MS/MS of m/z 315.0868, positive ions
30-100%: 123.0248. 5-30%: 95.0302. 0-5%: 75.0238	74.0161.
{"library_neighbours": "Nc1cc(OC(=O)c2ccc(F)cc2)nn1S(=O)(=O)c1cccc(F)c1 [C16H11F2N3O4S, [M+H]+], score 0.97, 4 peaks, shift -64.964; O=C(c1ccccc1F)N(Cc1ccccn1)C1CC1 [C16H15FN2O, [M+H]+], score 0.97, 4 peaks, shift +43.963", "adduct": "[M+H]+", "candidate_formulas": "C8H16F2N6OS2 (+0.1 ppm), C13H10F4N4O (+1.4 ppm), C7H13ClF2N8O2 (-7.3 ppm); 70 CHNOPSFCl formulas within 10 ppm", "formula": "C13H10F4N4O", "fragments": "123.0248 C7H4FO+", "smiles": "O=C(c1ccc(F)cc1)N1CCn2c(nnc2C(F)(F)F)C1", "name": "7-(4-fluorobenzoyl)-3-(trifluoromethyl)-5H,6H,7H,8H-[1,2,4]triazolo[4,3-a]pyrazine", "instrument": "Bruker timsTOF Pro 2", "collision_energy": "40 eV", "ccs": "164.8"}
